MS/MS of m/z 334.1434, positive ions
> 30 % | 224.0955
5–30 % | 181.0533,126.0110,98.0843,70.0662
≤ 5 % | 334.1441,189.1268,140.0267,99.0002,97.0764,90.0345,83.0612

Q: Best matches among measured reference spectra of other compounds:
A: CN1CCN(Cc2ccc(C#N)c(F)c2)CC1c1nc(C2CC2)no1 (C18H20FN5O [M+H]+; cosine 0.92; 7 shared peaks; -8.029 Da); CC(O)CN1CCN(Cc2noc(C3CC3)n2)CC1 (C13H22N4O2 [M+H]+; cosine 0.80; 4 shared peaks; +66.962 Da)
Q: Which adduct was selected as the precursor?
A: [M+H]+
Q: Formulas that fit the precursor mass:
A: C21H19NO3 (-1.1 ppm), C16H20ClN5O (+1.5 ppm), C11H20FN7O2S (-6.6 ppm), C15H21F2NO5 (-8.0 ppm); 53 CHNOPSFCl formulas within 10 ppm
Q: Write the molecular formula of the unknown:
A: C16H20ClN5O
Q: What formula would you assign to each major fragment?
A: 224.0955 C11H15ClN3+, 181.0533 C9H10ClN2+, 126.0110 C6H5ClN+, 98.0843 C5H10N2+, 70.0662 C4H8N+
Q: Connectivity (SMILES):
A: CN1CCN(Cc2ccncc2Cl)CC1c1nc(C2CC2)no1
Q: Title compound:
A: 4-[(3-chloropyridin-4-yl)methyl]-2-(3-cyclopropyl-1,2,4-oxadiazol-5-yl)-1-methylpiperazine
Q: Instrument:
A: Bruker timsTOF Pro 2
Q: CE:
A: stepped 20/40/60 eV
Q: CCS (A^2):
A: 172.6
